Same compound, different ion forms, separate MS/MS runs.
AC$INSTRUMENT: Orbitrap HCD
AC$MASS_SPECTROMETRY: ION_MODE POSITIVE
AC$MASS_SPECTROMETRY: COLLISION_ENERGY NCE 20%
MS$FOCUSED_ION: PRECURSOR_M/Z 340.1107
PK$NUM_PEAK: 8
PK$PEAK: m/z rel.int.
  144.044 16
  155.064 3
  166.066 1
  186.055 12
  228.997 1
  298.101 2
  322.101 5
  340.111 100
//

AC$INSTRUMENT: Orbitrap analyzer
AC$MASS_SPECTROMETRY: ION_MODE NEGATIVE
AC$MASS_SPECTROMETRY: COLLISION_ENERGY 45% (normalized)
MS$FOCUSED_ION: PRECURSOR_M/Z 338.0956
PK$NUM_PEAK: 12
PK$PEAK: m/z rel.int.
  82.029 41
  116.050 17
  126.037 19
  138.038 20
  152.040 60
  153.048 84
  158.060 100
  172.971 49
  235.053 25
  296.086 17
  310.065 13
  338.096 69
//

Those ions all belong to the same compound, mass 339.1034 from 340.1107 as [M+H]+; 339.1029 from 338.0956 as [M-H]-.
FORMULA	C18H17N3O2S
FRAGMENTS	from the [M-H]- precursor, 158.060 C10H8NO-; 153.048 C7H9N2S-; 152.040 C7H8N2S-; 138.038 C7H8NS-; 82.029 C4H4NO-
SMILES	Cc1onc(-c2ccccc2)c1C(=O)Nc1nc2c(s1)CCCC2
